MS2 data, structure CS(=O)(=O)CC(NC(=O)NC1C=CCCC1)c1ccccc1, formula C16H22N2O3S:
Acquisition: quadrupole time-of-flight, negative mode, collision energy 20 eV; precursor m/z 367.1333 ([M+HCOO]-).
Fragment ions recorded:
mz,intensity,formula
63.963,5,O2S-
78.987,100,CH3O2S-
139.088,73,C7H11N2O-
181.032,5,C9H9O2S-
321.126,4,C16H21N2O3S-
Ion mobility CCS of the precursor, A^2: 188.3
